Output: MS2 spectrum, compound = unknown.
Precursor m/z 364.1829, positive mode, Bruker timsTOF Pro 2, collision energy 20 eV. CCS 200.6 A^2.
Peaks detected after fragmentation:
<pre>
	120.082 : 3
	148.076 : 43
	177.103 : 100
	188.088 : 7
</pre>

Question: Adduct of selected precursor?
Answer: [M+H]+
Question: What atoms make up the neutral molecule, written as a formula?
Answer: C22H22FN3O
Question: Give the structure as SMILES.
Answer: CNC(=O)c1ccc(CN2CC=C(c3c[nH]c4cc(F)ccc34)CC2)cc1
Question: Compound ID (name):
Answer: 4-{[4-(6-fluoro-1H-indol-3-yl)-1,2,3,6-tetrahydropyridin-1-yl]methyl}-N-methylbenzamide
